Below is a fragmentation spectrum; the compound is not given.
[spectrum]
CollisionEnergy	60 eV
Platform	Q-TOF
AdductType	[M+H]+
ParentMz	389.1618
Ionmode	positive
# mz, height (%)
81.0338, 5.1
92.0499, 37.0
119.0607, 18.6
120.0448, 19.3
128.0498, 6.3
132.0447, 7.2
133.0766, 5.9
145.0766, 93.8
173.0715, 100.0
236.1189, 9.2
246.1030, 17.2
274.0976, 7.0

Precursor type [M+H]+; M(neutral) = 389.1618 - 1.0073 = 388.1545 Da.
Within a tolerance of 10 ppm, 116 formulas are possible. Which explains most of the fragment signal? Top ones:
C20H25N2O4P -1.7 ppm, 98%
C12H21FN10O2S -2.2 ppm, 98%
C21H25ClN2O3 -2.2 ppm, 98%
C22H20N4O3 +2.5 ppm, 100%
The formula C22H20N4O3 best accounts for the observed fragments, at +2.5 ppm and RDBE 15.
My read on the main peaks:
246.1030 C16H12N3+, loss of C6H9NO3
236.1189 C15H14N3+, loss of C7H7NO3
173.0715 C10H9N2O+, loss of C12H12N2O2
145.0766 C9H9N2+, loss of C13H12N2O3
120.0448 C7H6NO+, loss of C15H15N3O2
119.0607 C7H7N2+, loss of C15H14N2O3
92.0499 C6H6N+, loss of C16H15N3O3
Compound: N-[(furan-2-yl)methyl]-2-[({7-methyl-4-oxo-4H-pyrido[1,2-a]pyrimidin-2-yl}methyl)amino]benzamide. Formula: C22H20N4O3. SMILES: Cc1ccc2nc(CNc3ccccc3C(=O)NCc3ccco3)cc(=O)n2c1.
